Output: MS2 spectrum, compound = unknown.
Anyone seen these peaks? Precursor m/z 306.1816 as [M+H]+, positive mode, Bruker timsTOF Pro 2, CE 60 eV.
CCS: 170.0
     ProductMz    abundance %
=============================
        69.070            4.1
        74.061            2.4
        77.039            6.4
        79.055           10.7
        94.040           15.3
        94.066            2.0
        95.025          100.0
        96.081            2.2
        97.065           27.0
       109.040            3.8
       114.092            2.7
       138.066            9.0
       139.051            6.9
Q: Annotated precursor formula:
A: C16H24N3O3+
Q: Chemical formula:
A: C16H23N3O3
Q: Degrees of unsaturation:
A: 7
Q: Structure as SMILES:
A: O=C(c1ccnn1C1CCC1)N1CCOC2(CCCOC2)C1
Q: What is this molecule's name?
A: 4-(1-cyclobutyl-1H-pyrazole-5-carbonyl)-1,8-dioxa-4-azaspiro[5.5]undecane
